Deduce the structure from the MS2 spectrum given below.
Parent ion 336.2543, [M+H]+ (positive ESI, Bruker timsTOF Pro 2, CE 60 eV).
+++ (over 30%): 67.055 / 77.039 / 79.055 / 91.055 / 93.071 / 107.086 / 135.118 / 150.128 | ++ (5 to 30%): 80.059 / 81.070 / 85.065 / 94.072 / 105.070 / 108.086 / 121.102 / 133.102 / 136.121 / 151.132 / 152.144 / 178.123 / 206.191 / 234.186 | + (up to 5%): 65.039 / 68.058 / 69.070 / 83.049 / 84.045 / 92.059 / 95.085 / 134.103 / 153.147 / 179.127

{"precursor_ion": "C20H34NO3+", "formula": "C20H33NO3", "smiles": "C12CC3CC(C1)CN(C(=O)C(OCC1CCCO1)C(C)C)C(C3)C2"}
